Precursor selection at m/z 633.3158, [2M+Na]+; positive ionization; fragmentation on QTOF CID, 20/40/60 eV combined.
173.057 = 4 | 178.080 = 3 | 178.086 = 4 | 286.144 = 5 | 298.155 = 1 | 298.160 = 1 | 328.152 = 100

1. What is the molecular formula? C17H23NO4
2. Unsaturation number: 7
3. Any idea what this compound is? 3-[2-(2-methylphenyl)-N-(oxan-4-yl)acetamido]propanoic acid
4. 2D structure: Cc1ccccc1CC(=O)N(CCC(=O)O)C1CCOCC1
